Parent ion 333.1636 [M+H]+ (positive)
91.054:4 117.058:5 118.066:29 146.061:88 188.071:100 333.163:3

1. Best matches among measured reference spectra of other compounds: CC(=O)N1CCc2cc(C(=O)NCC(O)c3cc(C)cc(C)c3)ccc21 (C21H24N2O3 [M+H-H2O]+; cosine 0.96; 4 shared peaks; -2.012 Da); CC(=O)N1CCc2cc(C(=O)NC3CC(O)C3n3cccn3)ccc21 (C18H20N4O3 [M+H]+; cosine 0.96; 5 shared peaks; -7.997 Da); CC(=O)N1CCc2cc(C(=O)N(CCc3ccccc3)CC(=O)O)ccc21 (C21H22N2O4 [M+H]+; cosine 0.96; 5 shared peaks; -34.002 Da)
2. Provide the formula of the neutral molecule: C18H24N2O2S
3. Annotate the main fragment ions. 188.071 C11H10NO2+; 146.061 C9H8NO+; 118.066 C8H8N+
4. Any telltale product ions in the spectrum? 91.054 = benzyl/tropylium
5. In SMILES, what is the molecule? CCSC1CCCC1NC(=O)c1ccc2c(c1)CCN2C(C)=O
6. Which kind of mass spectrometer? Bruker timsTOF Pro 2
7. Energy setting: stepped 20/40/60 eV
8. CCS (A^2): 184.4
